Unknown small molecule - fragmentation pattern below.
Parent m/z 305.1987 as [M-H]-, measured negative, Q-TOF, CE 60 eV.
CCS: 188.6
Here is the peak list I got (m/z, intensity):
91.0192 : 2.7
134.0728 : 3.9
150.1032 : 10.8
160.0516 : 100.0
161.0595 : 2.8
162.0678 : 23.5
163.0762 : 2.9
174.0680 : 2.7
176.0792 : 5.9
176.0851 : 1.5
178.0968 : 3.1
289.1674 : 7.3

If [M-H]- is correct, the neutral compound is 305.1987 + 1.0073 = 306.2060 Da.
Mass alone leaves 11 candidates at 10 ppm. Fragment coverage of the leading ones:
C16H26N4O2 +1.3 ppm, 96%
C14H31N2O3P -4.1 ppm, 90%
C11H27ClN8 +4.1 ppm, 86%
C15H31ClN2O2 -4.7 ppm, 83%
C14H25F3N4 +9.3 ppm, 90%
The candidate C16H26N4O2 wins on explained fragment intensity; error +1.3 ppm, RDBE 6.
Peak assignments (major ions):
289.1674 C15H21N4O2-, loss of CH4
178.0968 C9H12N3O-, loss of C7H13NO
162.0678 C8H8N3O-, loss of C8H17NO
160.0516 C8H6N3O-, loss of C8H19NO
150.1032 C8H12N3-, loss of C8H13NO2
134.0728 C7H8N3-, loss of C9H17NO2
Fragment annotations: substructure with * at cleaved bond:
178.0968 *C(=O)Nc1cnc(C(C)(C)C)nc1
150.1032 *Nc1cnc(C(C)(C)C)nc1
Best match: CCOCC1CCN(C(=O)Nc2cnc(C(C)(C)C)nc2)C1 [C16H26N4O2]
